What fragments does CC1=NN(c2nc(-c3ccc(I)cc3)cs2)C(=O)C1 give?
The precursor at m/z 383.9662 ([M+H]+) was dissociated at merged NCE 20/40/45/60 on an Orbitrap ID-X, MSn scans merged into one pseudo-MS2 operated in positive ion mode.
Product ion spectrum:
strong (>30%): 84.044 134.018 161.029 174.025 383.966
medium (5-30%): 42.034 44.979 90.046 103.042 120.003 146.006 147.014 188.040 228.059 229.067 257.062
